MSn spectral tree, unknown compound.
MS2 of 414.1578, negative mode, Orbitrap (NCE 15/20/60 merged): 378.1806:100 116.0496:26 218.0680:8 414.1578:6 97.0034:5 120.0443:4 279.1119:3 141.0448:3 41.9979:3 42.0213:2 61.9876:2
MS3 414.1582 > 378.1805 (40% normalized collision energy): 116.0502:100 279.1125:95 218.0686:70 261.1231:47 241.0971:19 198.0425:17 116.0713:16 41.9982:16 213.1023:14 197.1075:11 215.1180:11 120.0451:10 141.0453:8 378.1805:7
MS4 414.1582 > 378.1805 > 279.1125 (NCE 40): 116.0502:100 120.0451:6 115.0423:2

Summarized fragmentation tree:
C22H25ClN3O3- -(ClH)-> C22H24N3O3-
{"adduct": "[M+Cl]-", "formula": "C22H25N3O3", "smiles": "COc1ccc(CNC(=O)C(NC(=O)c2cc3ccccc3[nH]2)C(C)C)cc1", "name": "EiM08-08769"}
